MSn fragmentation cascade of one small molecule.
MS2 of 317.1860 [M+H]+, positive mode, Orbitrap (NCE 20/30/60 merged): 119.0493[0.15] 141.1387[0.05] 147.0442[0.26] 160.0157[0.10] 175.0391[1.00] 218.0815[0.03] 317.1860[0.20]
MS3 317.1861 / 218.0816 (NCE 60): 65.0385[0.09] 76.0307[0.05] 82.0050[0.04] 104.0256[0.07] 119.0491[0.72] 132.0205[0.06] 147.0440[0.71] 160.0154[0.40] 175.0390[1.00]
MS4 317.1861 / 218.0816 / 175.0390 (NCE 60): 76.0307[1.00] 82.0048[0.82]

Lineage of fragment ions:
C18H25N2O3+, minus C6H13N gives C12H12NO3+, minus C2H5N gives C10H7O3+
Q: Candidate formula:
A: C18H24N2O3
Q: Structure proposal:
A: C1(C(C)C)CN(C)CCN1C(=O)c1coc2ccc(OC)cc12
